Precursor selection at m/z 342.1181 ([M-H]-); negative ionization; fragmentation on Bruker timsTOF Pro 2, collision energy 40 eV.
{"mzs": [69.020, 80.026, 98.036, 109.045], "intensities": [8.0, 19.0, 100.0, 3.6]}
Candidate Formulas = C17H15F2N5O (+2.7 ppm), C9H19F6N5S (-3.4 ppm), C10H26N5O2PS2 (-3.4 ppm), C17H18FN5S (-3.8 ppm); 58 CHNOPSFCl formulas within 10 ppm
Formula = C17H15F2N5O
Rdbe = 12
Smiles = O=C(Cn1cnnn1)NC(Cc1cccc(F)c1)c1cccc(F)c1
